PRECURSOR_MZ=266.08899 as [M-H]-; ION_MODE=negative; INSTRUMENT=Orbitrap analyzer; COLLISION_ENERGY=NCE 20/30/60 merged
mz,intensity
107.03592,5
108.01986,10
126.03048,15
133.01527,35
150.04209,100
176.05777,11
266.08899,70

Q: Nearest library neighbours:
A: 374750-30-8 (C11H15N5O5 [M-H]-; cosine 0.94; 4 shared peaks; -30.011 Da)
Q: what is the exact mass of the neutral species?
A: 267.0968
Q: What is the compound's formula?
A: C10H13N5O4
Q: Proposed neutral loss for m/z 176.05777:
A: C3H6O3
Q: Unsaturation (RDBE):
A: 7
Q: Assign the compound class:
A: Nucleosides, nucleotides, and analogues > Purine nucleosides > Purine 2-deoxyribonucleosides
Q: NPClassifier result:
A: Carbohydrates; Nucleosides
Q: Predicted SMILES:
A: Nc1nc(=O)c2ncn(C3CC(O)C(CO)O3)c2[nH]1
Q: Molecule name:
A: Deoxyguanosine
Q: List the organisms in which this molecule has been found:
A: Homo sapiens, Ctenodiscus crispatus
